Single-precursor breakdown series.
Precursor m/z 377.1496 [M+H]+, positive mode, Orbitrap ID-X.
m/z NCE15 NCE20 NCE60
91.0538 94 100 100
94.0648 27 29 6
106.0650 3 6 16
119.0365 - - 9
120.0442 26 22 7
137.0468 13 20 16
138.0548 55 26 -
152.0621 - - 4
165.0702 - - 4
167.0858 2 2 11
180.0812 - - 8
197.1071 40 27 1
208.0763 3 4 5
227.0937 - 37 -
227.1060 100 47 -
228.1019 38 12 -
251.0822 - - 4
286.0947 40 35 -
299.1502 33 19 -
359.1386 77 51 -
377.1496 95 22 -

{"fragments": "359.1386 C22H19N2O3+, 286.0947 C15H14N2O4+, 228.1019 C14H14NO2+, 227.0937 C14H13NO2+, 197.1071 C13H13N2+, 167.0858 C13H11+, 138.0548 C7H8NO2+, 137.0468 C7H7NO2+", "formula": "C22H20N2O4", "smiles": "c1(C(=O)O)ccccc1NN=Cc1cccc(OC)c1OCc1ccccc1"}
